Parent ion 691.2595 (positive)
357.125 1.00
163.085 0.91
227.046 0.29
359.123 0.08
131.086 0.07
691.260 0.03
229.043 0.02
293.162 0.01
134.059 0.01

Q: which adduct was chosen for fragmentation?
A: [2M+Na]+
Q: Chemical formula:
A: C17H22N2O3S
Q: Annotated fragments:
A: 163.085 C7H12N2NaO+, 131.086 C10H11+
Q: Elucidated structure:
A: CC(C)(C)c1nc(CS(=O)(=O)C2CCCc3ccccc32)no1
Q: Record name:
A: 5-tert-butyl-3-[(1,2,3,4-tetrahydronaphthalene-1-sulfonyl)methyl]-1,2,4-oxadiazole
Q: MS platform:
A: Bruker timsTOF Pro 2
Q: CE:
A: 20/40/60 eV combined
Q: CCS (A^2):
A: 257.0
